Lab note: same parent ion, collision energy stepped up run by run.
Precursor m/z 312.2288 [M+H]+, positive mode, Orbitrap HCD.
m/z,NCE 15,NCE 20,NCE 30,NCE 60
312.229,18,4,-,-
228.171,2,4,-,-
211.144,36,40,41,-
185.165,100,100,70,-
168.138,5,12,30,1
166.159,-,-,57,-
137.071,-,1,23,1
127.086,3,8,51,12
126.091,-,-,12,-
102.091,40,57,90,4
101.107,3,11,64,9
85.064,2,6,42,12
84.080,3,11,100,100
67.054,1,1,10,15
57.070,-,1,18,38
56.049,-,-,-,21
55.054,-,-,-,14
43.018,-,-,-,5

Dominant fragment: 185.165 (C10H21N2O+) at low energy, 84.080 (C5H10N+) at high energy.
Q: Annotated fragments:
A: 211.144 C11H19N2O2+; 185.165 C10H21N2O+; 168.138 C10H18NO+; 137.071 C7H9N2O+; 127.086 C6H11N2O+; 126.091 C7H12NO+; 102.091 C5H12NO+; 101.107 C5H13N2+
Q: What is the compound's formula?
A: C16H29N3O3
Q: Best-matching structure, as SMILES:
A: CC(C)CC(=O)N1CCC(NC(=O)NC2CCOCC2)CC1
